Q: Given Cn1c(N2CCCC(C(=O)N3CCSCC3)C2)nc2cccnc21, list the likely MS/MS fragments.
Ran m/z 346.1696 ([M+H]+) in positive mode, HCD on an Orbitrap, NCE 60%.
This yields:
MZ             INTENSITY %
-----------------------------
42.0339        11
53.0386        15
65.0385        2
67.0542        44
69.0335        2
94.0651        46
95.0491        6
150.0662       100
161.0823       4
185.0824       3
187.0980       12
198.0954       5
215.1294       7
225.1137       9
243.1242       77
